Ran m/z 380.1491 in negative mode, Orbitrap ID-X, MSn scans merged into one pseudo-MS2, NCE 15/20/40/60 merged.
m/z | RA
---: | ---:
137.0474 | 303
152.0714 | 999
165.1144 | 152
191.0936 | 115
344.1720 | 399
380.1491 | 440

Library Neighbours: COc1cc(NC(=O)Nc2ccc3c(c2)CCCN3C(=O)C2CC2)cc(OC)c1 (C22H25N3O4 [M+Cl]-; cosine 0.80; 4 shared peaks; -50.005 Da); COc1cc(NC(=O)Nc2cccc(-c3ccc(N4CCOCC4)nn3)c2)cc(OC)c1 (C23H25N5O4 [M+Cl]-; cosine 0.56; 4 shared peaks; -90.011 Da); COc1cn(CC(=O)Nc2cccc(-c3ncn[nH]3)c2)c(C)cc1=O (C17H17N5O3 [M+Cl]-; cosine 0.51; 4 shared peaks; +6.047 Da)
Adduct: [M+Cl]-
Formula: C17H23N5O3
Neutral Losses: ClH (hydrogen chloride) to 344.1720
Smiles: COc1cc(NC(=O)Nc2c(C)nc(N(C)C)nc2C)cc(OC)c1
